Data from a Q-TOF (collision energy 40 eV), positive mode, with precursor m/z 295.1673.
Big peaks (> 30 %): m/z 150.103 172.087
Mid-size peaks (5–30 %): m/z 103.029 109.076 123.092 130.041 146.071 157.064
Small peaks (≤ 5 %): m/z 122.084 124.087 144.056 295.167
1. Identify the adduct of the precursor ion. [M+H]+
2. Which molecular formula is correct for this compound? C16H18N6
3. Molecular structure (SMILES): c1cnc(N2CCN(c3cc(C)nc(C)n3)CC2)cc1C#N
